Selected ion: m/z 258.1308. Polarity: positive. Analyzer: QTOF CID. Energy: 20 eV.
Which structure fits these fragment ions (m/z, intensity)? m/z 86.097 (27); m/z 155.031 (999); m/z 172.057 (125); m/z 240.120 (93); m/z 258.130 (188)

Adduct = [M+H]+
Neutral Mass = 257.1227
Precursor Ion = C13H18F2NO2+
Fragments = 240.120 C13H16F2NO+; 172.057 C8H8F2NO+; 155.031 C8H5F2O+
Neutral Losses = H2O (water) to 240.120
Formula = C13H17F2NO2
Rdbe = 5
Groups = amide, alcohol, benzene ring, aryl fluoride
Smiles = Cc1cc(C(=O)NC(CO)C(C)C)c(F)cc1F
